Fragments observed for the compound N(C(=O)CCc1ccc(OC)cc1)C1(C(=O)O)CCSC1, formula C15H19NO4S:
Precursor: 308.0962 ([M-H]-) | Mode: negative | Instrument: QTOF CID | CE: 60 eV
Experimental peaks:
strong (>30%): 119.051
medium (5-30%): 117.035 146.037
weak (<5%): 161.060 118.043
Collision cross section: 176.5
